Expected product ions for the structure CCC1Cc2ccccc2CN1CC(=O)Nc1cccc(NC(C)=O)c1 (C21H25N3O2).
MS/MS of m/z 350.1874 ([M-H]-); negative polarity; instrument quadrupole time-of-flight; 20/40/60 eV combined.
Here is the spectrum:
ProductMz,Intensity,Annotation
107.062,49,C6H7N2-
133.040,2,C7H5N2O-
147.057,2,C8H7N2O-
149.072,63,C8H9N2O-
175.051,8,C9H7N2O2-
189.067,5,C10H9N2O2-
206.095,6,C10H12N3O2-
350.188,100,C21H24N3O2-
Ion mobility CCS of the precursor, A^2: 193.9
